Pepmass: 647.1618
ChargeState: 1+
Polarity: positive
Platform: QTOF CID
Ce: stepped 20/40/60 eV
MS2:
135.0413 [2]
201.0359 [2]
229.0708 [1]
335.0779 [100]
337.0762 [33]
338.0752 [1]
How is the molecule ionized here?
[2M+Na]+
Give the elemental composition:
C14H17ClN2O4
Detected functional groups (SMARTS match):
amide; alcohol; benzene ring; pyrrolidine; aryl chloride
Inferred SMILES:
CCOc1cc(Cl)ccc1C(=O)N1CCC(O)(C(N)=O)C1
